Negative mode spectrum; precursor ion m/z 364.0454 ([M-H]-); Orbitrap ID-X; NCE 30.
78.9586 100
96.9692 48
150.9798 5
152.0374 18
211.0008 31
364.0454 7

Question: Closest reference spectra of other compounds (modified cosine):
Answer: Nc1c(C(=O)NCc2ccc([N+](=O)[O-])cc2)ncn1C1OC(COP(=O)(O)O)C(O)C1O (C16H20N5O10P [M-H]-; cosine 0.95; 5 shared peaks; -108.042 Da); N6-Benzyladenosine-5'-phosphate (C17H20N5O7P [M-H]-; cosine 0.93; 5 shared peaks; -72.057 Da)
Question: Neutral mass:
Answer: 365.0537
Question: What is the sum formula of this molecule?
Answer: C10H13FN5O7P
Question: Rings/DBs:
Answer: 7
Question: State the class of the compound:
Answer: Purine ribonucleotides
Question: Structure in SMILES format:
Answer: Nc1nc(F)nc2c1ncn2C1OC(COP(=O)(O)O)C(O)C1O
Question: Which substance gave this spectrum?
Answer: fludarabine phosphate
